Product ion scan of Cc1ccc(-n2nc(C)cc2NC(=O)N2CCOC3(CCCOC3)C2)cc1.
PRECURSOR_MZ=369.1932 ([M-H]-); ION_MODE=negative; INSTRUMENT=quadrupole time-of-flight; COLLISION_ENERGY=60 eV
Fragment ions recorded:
mz,intensity,formula
69.036,270,C4H5O-
96.082,348,C6H10N-
99.047,999,C5H7O2-
106.066,183,C7H8N-
108.082,41,C7H10N-
130.065,40,C9H8N-
155.061,29,C10H7N2-
185.072,66,C11H9N2O-
186.105,166,C11H12N3-
197.061,43,
212.085,93,C12H10N3O-
CCS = 193.8
